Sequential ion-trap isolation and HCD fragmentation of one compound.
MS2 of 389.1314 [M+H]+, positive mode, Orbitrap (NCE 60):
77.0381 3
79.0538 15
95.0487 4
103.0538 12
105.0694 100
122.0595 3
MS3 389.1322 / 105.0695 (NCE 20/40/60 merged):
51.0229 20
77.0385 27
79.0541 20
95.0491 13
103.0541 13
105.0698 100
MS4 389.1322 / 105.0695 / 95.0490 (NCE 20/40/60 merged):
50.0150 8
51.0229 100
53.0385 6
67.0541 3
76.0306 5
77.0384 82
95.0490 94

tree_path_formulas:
C23H21N2O2S+, minus C15H12N2O2S gives C8H9+
FORMULA: C23H20N2O2S
SMILES: Oc1ccc(-c2csc(=Nc3ccccc3)n2CCc2ccccc2)c(O)c1
